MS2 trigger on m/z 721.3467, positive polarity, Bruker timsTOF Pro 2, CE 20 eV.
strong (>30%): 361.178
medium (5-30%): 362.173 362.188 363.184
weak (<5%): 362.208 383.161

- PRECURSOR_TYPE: [2M+H]+
- Exact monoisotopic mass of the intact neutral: 360.1699
- What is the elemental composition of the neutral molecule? C20H20N6O
- Ion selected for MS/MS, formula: C40H41N12O2+
